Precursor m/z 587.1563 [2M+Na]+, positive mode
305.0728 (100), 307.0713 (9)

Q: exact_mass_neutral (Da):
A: 282.0827
Q: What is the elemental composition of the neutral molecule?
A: C16H14N2OS
Q: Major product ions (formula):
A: 305.0728 C16H14N2NaOS+
Q: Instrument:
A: Bruker timsTOF Pro 2
Q: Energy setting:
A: 20 eV
Q: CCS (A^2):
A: 226.5
